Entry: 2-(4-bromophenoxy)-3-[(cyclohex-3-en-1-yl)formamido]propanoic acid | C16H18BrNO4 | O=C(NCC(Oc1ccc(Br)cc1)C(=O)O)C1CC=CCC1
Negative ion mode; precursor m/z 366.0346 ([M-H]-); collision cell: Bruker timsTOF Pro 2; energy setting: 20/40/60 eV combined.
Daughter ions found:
{78.919, 15} "Br-" | {124.076, 11} "C7H10NO-" | {125.060, 3} "C7H9O2-" | {150.092, 19} "C9H12NO-" | {170.945, 52} "C6H4BrO-" | {194.083, 100} "C10H12NO3-" | {366.036, 52} "C16H17BrNO4-"
